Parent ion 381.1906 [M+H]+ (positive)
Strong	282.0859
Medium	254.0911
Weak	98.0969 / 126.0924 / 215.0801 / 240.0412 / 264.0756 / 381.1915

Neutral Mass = 380.1824
Formula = C19H23F3N4O
Rdbe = 9
Smiles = FC(F)(F)c1ccc(-n2ncc(C(=O)N3CCCCC3C)c2C(C)C)nc1
Instrument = Bruker timsTOF Pro 2
Collision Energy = 40 eV
Ccs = 189.7
